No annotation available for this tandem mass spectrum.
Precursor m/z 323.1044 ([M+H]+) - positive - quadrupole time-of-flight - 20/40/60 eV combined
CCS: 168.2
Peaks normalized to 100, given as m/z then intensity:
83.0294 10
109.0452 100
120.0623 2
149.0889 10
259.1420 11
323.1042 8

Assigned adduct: [M+H]+. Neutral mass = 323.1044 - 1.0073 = 322.0971 Da.
Taking C13H17F3N2O2S from the 68 candidates at 10 ppm (+2.6 ppm error, RDBE 5).
Fragment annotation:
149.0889 C6H11F2N2+, loss of C7H7FO2S
109.0452 C7H6F+, loss of C6H12F2N2O2S; fluorobenzyl
83.0294 C5H4F+, loss of C8H14F2N2O2S
These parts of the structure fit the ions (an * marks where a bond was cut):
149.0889 *N1CCN(CC(F)F)CC1
109.0452 *Cc1cccc(F)c1
The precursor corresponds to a C13H17F3N2O2S species with structure c1ccc(CS(=O)(=O)N2CCN(CC(F)F)CC2)cc1F.
